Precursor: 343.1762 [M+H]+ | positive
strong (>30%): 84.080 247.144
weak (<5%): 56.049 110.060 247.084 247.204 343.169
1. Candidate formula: C18H22N4O3
2. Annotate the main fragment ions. 247.144 C14H19N2O2+; 84.080 C5H10N+
3. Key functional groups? urea, benzene ring, piperidine, pyrimidine
4. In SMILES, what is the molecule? CCOc1ccc(NC(=O)N2CCCC(Oc3ncccn3)C2)cc1
5. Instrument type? Orbitrap ID-X
6. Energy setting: NCE 20%
